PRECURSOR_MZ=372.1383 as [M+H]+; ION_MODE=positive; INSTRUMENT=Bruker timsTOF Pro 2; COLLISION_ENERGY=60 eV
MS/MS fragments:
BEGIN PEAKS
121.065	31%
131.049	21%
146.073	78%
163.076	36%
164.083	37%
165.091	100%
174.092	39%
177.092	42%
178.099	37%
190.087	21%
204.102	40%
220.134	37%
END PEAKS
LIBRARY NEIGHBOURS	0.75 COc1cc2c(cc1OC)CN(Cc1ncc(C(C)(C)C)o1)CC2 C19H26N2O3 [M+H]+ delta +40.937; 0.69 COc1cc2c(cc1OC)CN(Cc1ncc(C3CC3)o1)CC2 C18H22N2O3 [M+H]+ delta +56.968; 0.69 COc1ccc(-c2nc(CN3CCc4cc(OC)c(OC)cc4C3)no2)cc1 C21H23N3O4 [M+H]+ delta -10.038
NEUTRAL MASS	371.1304
FORMULA	C19H21N3O3S
SMILES	COc1cc2c(cc1OC)CN(C(C)c1nc(-c3cccs3)no1)CC2
